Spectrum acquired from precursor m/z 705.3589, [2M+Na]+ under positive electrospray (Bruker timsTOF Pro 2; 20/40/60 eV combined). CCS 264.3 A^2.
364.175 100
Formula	C18H23N5O2
